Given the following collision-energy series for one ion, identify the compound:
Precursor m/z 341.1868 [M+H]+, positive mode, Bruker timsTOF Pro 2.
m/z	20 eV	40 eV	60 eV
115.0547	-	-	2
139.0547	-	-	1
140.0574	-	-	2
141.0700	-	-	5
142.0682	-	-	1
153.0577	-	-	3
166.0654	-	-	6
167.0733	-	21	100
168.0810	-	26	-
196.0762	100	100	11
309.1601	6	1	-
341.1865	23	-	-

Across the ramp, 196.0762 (C13H10NO+) is the base peak at the low end and 167.0733 (C12H9N+) at the high end.
Assign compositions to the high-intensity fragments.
196.0762 C13H10NO+, 168.0810 C12H10N+, 167.0733 C12H9N+
Neutral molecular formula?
C20H24N2O3
Elucidated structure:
COCC1CC(OC)CN1C(=O)c1cccc(-c2ccccn2)c1C
